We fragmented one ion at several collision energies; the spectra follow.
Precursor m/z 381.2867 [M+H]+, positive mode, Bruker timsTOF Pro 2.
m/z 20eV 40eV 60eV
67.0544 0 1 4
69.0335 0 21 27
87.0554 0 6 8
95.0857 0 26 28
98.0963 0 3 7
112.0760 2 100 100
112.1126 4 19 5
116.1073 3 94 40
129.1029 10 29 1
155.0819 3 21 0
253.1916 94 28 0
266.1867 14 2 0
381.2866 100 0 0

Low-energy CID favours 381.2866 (C20H37N4O3+), whereas high-energy CID favours 112.0760 (C6H10NO+).
1. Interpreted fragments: 266.1867 C14H24N3O2+, 253.1916 C14H25N2O2+, 155.0819 C7H11N2O2+, 129.1029 C6H13N2O+, 116.1073 C6H14NO+, 112.1126 C7H14N+, 112.0760 C6H10NO+, 95.0857 C7H11+
2. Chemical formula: C20H36N4O3
3. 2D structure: CC1(C)CN(C2(CNC(=O)NCCNC(=O)C3CC3)CCCCC2)CCO1
